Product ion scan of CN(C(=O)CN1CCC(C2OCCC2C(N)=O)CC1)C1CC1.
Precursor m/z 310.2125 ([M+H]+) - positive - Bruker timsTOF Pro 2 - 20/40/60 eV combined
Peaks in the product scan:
310.213(1.00) C16H28N3O3+
211.145(0.78) C11H19N2O2+
194.118(0.19) C11H16NO2+
193.134(0.03) C11H17N2O+
176.108(0.04) C11H14NO+
168.140(0.09) C10H18NO+
166.124(0.13) C10H16NO+
148.113(0.03) C10H14N+
135.081(0.04) C9H11O+
108.081(0.04) C7H10N+
96.082(0.03) C6H10N+
91.055(0.02) C7H7+
Collision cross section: 178.7
